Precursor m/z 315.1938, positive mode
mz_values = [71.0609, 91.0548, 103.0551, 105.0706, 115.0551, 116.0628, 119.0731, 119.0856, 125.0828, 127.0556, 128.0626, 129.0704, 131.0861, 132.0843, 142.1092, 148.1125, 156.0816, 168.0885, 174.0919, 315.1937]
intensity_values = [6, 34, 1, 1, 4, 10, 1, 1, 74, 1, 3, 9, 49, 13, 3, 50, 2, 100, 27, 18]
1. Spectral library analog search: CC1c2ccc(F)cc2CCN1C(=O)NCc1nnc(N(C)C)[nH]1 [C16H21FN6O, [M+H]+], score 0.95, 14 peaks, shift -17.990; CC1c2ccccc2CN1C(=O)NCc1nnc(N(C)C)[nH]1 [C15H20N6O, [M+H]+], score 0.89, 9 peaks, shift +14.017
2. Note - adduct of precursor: [M+H]+
3. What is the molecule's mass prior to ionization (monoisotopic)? 314.1855
4. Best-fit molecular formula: C16H22N6O
5. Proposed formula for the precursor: C16H23N6O+
6. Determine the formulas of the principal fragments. 168.0885 C6H10N5O+, 148.1125 C10H14N+, 125.0828 C5H9N4+
7. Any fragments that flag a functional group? 91.0548 = benzyl/tropylium
8. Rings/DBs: 9
9. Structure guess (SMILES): CC1c2ccccc2CCN1C(=O)NCc1nnc(N(C)C)[nH]1
10. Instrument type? Bruker timsTOF Pro 2
11. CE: 20/40/60 eV combined
12. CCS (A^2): 179.7
